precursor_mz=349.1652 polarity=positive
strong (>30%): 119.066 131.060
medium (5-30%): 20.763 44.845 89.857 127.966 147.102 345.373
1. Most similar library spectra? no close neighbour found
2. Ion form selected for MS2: [M+H]+
3. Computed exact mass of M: 348.1586
4. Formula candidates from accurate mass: C12H24N6O4S (-0.1 ppm), C20H20N4O2 (-2.0 ppm), C15H23F3N4S (-4.7 ppm), C13H25N4O5P (+4.8 ppm), C14H24F4O5 (+5.6 ppm); 61 CHNOPSFCl formulas within 10 ppm
5. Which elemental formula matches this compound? C20H20N4O2
6. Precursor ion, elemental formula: C20H21N4O2+
7. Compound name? {2-[5-methyl-1-(pyridin-2-yl)-1H-pyrazole-4-carbonyl]-1,2,3,4-tetrahydroisoquinolin-1-yl}methanol
8. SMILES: Cc1c(C(=O)N2CCc3ccccc3C2CO)cnn1-c1ccccn1
9. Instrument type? Bruker timsTOF Pro 2
10. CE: 60 eV
11. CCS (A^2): 185.3
